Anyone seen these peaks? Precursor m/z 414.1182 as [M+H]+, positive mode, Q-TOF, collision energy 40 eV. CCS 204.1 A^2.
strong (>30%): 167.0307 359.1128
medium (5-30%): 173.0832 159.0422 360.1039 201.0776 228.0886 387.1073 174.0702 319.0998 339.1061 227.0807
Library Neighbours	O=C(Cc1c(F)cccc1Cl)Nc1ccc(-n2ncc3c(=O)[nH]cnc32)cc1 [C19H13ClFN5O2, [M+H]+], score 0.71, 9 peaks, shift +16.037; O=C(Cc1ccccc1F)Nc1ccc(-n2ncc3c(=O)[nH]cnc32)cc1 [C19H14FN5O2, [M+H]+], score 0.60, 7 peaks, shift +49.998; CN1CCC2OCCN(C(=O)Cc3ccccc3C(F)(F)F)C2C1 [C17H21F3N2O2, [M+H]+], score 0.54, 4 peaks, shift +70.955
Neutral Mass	413.1100
Formula	C20H14F3N5O2
Fragments	167.0307 C9H5F2O+, 159.0422 C8H6F3+
Smiles	c12cnn(-c3ccc(NC(=O)Cc4cccc(C(F)(F)F)c4)cc3)c1nc[nH]c2=O
